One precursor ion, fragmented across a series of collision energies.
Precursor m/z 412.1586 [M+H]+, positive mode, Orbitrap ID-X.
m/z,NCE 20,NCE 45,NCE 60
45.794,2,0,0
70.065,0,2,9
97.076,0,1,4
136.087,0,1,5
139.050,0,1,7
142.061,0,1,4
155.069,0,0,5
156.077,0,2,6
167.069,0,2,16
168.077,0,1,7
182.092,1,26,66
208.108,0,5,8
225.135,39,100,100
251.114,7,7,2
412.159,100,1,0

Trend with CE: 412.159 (C18H21F3N5O3+) dominant early, 225.135 (C10H17N4O2+) dominant late.
- Annotate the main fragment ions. 225.135 C10H17N4O2+; 182.092 C8H12N3O2+; 167.069 C7H9N3O2+
- Which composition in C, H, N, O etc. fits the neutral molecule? C18H20F3N5O3
- Putative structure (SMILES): COc1cc(N2CCN(C(=O)Nc3cccc(C(F)(F)F)c3)CC2)nc(OC)n1
